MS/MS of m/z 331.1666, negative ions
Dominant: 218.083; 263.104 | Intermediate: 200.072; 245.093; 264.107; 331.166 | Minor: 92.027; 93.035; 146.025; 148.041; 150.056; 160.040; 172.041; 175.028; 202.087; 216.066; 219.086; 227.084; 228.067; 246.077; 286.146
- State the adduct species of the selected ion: [M-H]-
- Predicted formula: C18H24N2O4
- In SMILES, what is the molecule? CC(C)=CCOc1cccc(C(=O)N2CCCC(O)(C(N)=O)C2)c1
- MS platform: Bruker timsTOF Pro 2
- CE: 20/40/60 eV combined
- Collision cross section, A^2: 180.4
